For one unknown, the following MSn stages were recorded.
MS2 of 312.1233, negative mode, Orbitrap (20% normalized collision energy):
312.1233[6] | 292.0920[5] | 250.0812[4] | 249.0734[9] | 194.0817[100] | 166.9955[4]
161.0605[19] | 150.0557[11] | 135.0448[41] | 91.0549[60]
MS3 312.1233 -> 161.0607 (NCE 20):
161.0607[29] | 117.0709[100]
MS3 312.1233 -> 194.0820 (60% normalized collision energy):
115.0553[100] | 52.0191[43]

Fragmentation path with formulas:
C18H18NO4- -(C8H9NO2)-> C10H9O2-
C18H18NO4- -(C8H6O)-> C10H12NO3-
{"adduct": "[M-H]-", "formula": "C18H19NO4", "class": "Phenylpropanoids and polyketides > Phenylpropanoic acids", "name": "CPA inhibitor", "smiles": "c1ccccc1CC(=O)N(O)CC(Cc1ccccc1)C(=O)O"}
